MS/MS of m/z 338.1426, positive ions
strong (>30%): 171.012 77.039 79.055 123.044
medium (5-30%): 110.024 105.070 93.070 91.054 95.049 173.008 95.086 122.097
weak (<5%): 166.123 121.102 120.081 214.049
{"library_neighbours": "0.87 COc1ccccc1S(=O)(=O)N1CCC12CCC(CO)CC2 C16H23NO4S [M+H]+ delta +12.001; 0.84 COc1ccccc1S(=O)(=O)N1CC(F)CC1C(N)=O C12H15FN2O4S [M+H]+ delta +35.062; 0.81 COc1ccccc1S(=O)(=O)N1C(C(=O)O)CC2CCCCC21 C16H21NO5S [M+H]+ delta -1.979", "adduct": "[M+H]+", "formula": "C17H23NO4S", "smiles": "COc1ccccc1S(=O)(=O)N1CC2(CCOCC2)C1C1CC1", "instrument": "Bruker timsTOF Pro 2", "collision_energy": "40 eV", "ccs": "172.5"}
